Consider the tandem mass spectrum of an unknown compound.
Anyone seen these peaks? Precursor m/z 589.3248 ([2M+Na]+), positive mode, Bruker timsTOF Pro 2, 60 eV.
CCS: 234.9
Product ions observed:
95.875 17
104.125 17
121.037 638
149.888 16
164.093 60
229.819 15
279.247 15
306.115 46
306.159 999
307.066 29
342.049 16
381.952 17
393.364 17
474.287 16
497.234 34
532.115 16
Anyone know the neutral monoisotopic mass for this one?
283.1685
Which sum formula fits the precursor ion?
C34H42N6NaO2+
Major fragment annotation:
306.159 C17H21N3NaO+, 121.037 C4H6N2NaO+
The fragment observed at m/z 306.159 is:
C17H21N3NaO+
Give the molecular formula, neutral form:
C17H21N3O
What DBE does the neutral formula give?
9
Groups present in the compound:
lactam; tertiary amine; benzene ring; pyridine; piperazine
Canonical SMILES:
CC(C)C1C(=O)NCCN1Cc1cccc2cccnc12
